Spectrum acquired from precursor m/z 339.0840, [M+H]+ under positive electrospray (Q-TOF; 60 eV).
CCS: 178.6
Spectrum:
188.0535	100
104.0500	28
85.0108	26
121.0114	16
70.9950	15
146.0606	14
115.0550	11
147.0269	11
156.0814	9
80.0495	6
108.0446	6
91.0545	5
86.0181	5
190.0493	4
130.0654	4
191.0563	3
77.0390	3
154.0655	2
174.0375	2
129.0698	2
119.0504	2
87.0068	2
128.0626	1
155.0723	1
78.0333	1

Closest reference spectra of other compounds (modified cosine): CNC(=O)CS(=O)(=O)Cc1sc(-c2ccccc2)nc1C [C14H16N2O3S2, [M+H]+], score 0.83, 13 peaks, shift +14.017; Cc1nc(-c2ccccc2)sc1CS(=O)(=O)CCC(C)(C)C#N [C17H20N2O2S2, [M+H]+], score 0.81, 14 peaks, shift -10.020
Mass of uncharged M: 338.0759
Deduce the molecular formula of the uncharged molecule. C15H18N2O3S2
Functional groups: amide; sulfone; benzene ring; thiazole
Propose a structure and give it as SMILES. Cc1nc(-c2ccccc2)sc1CS(=O)(=O)CC(=O)N(C)C
